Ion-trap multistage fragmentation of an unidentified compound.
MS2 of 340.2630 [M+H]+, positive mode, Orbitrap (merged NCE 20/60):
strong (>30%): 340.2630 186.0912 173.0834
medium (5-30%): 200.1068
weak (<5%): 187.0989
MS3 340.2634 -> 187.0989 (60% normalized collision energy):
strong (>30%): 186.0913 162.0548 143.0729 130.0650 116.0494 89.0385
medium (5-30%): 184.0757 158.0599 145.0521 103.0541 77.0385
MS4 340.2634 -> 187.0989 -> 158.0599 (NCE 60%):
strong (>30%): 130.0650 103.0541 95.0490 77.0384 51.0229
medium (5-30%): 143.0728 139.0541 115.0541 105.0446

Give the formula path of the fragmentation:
C23H34NO+ -(C11H21)-> C12H13NO+ -(C2H5)-> C10H8NO+
Which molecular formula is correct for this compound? C23H33NO. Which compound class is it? Organoheterocyclic compounds > Quinolines and derivatives. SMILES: CCCCC=CCCCCCCCc1cc(=O)c2ccccc2n1C. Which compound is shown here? Evocarpine.
